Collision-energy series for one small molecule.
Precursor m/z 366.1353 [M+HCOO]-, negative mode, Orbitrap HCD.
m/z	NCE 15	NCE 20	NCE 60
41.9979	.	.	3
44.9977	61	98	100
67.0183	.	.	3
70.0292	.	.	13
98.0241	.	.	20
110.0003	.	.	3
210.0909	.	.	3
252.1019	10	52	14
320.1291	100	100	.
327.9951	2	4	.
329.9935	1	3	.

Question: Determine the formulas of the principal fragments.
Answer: 320.1291 C20H18NO3-; 252.1019 C16H14NO2-; 98.0241 C4H4NO2-; 70.0292 C3H4NO-
Question: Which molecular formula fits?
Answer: C20H19NO3
Question: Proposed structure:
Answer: C(=O)(NCC(C)(O)c1ccco1)c1ccc(-c2ccccc2)cc1
